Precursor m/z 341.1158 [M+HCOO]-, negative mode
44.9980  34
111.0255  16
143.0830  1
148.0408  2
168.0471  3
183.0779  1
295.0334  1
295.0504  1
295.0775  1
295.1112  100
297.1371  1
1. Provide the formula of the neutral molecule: C14H17FN2O4
2. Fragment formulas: 295.1112 C14H16FN2O4-; 168.0471 C8H7FNO2-; 111.0255 C6H4FO-
3. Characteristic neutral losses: CH2O2 (formic acid from the adduct) to 295.1112
4. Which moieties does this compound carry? amide; alcohol; benzene ring; piperidine; aryl fluoride
5. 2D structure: O(CC(=O)N1CCC(O)(C(N)=O)CC1)c1ccccc1F
6. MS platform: Orbitrap ID-X
7. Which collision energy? 20% (normalized)
